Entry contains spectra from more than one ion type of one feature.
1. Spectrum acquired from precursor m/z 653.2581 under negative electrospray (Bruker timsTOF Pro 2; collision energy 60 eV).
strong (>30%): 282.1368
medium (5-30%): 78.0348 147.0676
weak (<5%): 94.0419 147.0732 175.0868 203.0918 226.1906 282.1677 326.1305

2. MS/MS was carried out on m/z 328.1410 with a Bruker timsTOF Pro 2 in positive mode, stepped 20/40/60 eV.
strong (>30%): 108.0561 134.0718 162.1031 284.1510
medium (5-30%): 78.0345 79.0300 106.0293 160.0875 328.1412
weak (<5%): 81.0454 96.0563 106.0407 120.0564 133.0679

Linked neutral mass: 327.1327 from 653.2581 as [2M-H]-, 327.1337 from 328.1410 as [M+H]+
- Which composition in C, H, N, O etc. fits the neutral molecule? C16H17N5O3
- Formula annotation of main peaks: from the [M+H]+ precursor, 284.1510 C15H18N5O+; 162.1031 C9H12N3+; 134.0718 C7H8N3+; 108.0561 C5H6N3+; 79.0300 C4H3N2+
- What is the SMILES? O=C(NC1CCN(c2ncccn2)CC1)c1ccc(C(=O)O)nc1
